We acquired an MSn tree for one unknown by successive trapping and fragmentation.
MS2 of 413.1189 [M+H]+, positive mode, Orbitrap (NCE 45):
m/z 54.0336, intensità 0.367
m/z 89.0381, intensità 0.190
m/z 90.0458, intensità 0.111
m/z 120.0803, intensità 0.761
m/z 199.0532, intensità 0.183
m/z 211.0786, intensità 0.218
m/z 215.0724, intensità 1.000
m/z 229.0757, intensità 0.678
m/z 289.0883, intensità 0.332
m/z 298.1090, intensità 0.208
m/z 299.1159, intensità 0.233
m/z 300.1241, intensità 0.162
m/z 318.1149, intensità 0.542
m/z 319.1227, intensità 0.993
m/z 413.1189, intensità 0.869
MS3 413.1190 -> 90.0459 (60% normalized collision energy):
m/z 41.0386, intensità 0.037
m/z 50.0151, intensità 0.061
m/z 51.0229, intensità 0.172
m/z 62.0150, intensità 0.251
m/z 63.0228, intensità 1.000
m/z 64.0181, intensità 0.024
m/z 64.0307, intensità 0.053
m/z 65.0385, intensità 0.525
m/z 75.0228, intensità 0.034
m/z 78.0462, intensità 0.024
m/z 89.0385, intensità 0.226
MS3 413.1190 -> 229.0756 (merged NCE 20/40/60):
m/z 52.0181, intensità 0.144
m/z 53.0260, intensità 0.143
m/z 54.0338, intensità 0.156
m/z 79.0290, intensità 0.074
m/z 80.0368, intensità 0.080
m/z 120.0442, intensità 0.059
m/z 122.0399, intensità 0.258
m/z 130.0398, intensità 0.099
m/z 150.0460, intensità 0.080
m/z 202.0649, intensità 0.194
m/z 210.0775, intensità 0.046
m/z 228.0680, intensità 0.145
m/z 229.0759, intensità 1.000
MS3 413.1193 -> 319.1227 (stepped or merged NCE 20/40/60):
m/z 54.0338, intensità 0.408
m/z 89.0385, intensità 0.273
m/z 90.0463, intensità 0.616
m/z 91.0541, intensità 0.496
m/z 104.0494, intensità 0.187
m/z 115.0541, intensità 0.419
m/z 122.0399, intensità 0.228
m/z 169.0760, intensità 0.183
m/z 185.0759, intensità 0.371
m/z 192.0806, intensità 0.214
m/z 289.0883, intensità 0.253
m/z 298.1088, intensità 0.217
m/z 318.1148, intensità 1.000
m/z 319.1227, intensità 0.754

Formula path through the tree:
C19H18FN6O2S+ -(CH4NO2S)-> C18H14FN5+
- Determine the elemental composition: C19H17FN6O2S
- Deduced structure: CNS(=O)(=O)c1ccc(CNc2ccc3nnc(-c4ccccc4F)n3n2)cc1
